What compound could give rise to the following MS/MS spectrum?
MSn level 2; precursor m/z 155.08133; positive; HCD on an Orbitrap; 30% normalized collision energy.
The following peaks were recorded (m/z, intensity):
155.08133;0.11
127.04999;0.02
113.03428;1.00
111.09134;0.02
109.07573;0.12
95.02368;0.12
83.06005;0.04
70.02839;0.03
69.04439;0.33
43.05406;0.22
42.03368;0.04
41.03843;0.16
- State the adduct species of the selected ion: [M+H]+
- Monoisotopic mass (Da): 154.0742
- What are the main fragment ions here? 113.03428 C4H5N2O2+, 109.07573 C6H9N2+, 95.02368 C4H3N2O+, 83.06005 C4H7N2+, 69.04439 C3H5N2+, 43.05406 C3H7+, 41.03843 C3H5+
- m/z 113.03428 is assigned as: C4H5N2O2+
- Which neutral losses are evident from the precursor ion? C3H6 (propene) to 113.03428, CH2O2 (formic acid (or H2O + CO)) to 109.07573
- Molecular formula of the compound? C7H10N2O2
- Predicted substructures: carboxylic acid; pyrazole
- Elucidated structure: C(=O)(O)c1cnn(CCC)c1
